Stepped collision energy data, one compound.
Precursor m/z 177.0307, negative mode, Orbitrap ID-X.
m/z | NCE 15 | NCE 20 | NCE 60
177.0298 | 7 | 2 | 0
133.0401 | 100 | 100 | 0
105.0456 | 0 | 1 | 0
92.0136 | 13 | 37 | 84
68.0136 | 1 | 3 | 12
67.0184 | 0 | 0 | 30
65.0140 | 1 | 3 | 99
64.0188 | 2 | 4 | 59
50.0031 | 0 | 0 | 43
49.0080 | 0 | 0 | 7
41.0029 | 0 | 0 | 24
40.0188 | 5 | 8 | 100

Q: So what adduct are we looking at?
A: [M-H]-
Q: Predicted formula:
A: C8H6N2O3
Q: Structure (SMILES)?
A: c1ccc(-c2cc(C(=O)O)n[nH]2)o1
